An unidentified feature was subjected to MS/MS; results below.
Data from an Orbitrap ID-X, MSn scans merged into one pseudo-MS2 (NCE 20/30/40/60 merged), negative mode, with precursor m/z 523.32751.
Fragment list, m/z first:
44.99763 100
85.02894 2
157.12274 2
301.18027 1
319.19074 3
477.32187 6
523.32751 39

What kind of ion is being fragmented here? [M+HCOO]-
What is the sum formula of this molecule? C28H46O6
Elucidated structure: CC(C)C(C)CC(O)C(C)(O)C1CCC2(O)C3=CC(=O)C4CC(O)C(O)CC4(C)C3CCC12C
Most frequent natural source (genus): Polyporus
